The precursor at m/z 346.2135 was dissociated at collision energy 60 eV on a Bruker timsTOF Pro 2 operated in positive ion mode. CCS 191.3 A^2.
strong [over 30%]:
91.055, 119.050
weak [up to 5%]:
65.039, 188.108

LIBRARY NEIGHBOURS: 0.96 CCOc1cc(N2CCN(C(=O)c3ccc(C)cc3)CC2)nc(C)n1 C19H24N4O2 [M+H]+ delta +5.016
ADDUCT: [M+H]+
CANDIDATE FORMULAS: C10H29FN7O3P (+2.5 ppm), C19H27N3O3 (+2.8 ppm), C13H28N7O2P (+5.8 ppm), C16H31N3O3S (-6.9 ppm); 27 CHNOPSFCl formulas within 10 ppm
FORMULA: C19H27N3O3
PRECURSOR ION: C19H28N3O3+
FRAGMENTS: 119.050 C8H7O+; 91.055 C7H7+
GROUPS: amide; tertiary amine; benzene ring; piperazine; morpholine
SMILES: Cc1ccc(C(=O)N2CCN(C(C)C(=O)N3CCOCC3)CC2)cc1
